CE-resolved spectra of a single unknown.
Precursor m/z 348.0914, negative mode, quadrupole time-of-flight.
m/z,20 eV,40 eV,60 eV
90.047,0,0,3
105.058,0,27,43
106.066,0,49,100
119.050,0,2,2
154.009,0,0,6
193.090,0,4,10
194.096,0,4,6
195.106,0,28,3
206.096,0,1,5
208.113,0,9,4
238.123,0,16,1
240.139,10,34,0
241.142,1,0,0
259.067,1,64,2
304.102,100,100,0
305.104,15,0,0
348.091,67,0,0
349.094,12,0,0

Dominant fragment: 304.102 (C16H18NO3S-) at low energy, 106.066 (C7H8N-) at high energy.
In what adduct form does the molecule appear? [M-H]-
Formula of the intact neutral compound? C17H19NO5S
SMILES: COCCc1ccc(S(=O)(=O)Nc2cccc(C)c2C(=O)O)cc1
